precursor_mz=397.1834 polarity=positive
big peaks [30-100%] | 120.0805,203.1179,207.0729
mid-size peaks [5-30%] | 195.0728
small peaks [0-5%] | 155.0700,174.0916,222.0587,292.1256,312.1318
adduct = [M+H]+
formula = C22H22F2N4O
groups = lactam; aniline nitrogen; benzene ring; pyrazole; aryl fluoride
smiles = Cn1cc(CNc2cccc(CN3CCCC3=O)c2)c(-c2cc(F)ccc2F)n1
instrument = Orbitrap ID-X
collision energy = NCE 20%
